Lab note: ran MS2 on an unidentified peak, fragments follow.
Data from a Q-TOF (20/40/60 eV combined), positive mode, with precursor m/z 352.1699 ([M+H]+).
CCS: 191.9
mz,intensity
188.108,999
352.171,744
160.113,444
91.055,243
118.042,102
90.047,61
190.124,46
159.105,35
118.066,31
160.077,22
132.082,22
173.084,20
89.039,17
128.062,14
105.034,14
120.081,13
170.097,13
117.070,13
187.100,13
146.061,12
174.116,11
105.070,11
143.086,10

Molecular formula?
C17H25N3O3S
Compound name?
1-methanesulfonyl-4-{[4-(pyrrolidine-1-carbonyl)phenyl]methyl}piperazine
Inferred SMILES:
CS(=O)(=O)N1CCN(Cc2ccc(C(=O)N3CCCC3)cc2)CC1
